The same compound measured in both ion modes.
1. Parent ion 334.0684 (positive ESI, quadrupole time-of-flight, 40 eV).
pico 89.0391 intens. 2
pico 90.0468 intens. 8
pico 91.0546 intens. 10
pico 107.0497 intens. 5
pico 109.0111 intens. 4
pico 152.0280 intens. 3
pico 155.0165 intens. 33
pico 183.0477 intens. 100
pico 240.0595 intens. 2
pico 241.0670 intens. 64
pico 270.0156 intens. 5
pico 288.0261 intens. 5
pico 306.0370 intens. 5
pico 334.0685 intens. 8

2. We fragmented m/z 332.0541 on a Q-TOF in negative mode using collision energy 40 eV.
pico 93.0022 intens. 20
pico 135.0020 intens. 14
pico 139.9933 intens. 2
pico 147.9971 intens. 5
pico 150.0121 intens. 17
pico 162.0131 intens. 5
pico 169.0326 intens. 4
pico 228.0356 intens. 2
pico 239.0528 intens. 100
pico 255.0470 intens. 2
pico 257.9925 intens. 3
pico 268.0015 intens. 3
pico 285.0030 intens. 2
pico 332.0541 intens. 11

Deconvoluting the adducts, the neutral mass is 333.0611 from 334.0684 as [M+H]+, 333.0614 from 332.0541 as [M-H]-.
FORMULA: C15H15N3O2S2
FRAGMENTS: from the [M+H]+ precursor, 288.0261 C13H10N3OS2+, 183.0477 C9H11O2S+, 155.0165 C7H7O2S+, 91.0546 C7H7+, 90.0468 C7H6+
SMILES: CCS(=O)(=O)c1cccc(CNc2ncnc3ccsc23)c1
